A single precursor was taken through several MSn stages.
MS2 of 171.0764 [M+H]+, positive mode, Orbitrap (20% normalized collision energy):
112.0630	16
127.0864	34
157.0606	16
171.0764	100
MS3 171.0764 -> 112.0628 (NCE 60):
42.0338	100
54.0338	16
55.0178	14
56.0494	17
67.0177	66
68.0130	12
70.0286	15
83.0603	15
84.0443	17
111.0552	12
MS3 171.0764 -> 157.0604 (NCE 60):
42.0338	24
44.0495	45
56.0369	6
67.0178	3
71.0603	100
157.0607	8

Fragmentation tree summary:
C7H11N2O3+ -(C2H3O2)-> C5H8N2O+
C7H11N2O3+ -(CH2)-> C6H9N2O3+
MolecularFormula: C7H10N2O3
What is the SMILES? COc1c(C(=O)O)c(C)nn1C
Name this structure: 5-methoxy-1,3-dimethyl-1H-pyrazole-4-carboxylic acid
